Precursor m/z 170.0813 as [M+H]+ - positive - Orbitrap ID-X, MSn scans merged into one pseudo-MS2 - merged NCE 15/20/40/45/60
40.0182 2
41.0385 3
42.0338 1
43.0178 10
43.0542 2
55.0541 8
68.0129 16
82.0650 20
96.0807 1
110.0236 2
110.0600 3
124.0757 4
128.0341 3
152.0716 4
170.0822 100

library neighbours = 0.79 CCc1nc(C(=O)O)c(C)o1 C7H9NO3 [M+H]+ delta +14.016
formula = C8H11NO3
fragments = 124.0757 C7H10NO+, 82.0650 C5H8N+, 68.0129 C3H2NO+
smiles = Cc1oc(C(C)C)nc1C(=O)O
